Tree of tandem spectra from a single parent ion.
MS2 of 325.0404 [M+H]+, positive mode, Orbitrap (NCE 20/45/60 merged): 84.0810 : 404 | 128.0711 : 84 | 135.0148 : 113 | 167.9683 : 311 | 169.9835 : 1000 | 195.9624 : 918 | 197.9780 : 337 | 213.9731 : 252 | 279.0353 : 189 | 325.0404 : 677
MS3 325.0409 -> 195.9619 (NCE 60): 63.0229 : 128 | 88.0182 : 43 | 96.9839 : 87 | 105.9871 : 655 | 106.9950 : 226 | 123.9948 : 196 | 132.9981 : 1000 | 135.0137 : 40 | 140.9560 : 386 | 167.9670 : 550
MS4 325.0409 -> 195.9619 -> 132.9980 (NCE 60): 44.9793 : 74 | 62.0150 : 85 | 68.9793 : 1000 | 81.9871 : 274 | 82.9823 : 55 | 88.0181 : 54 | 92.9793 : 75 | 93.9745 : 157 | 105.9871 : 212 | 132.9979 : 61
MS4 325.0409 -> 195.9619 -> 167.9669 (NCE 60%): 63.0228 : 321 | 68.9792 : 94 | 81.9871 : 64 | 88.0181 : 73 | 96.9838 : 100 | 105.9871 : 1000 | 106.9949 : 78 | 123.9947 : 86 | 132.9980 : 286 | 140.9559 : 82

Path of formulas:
C14H14ClN2O3S+ -(C6H11NO2)-> C8H3ClNOS+ -(CClO)-> C7H3NS+
C14H14ClN2O3S+ -(C6H11NO2)-> C8H3ClNOS+ -(CO)-> C7H3ClNS+
1. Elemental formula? C14H13ClN2O3S
2. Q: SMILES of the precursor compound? c1ccnc2sc(C(=O)N3CCCCC3C(=O)O)c(Cl)c12
